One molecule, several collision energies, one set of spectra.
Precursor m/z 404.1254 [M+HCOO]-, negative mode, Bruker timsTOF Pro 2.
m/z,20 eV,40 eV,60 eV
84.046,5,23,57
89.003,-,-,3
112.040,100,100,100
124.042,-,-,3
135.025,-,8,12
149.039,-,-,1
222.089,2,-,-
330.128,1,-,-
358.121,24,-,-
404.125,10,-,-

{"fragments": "358.121 C18H17FN3O4-; 112.040 C5H6NO2-; 84.046 C4H6NO-", "formula": "C18H18FN3O4", "smiles": "CNC(=O)C1CC(=O)N(C2CN(C(=O)c3cc4cccc(F)c4o3)C2)C1"}
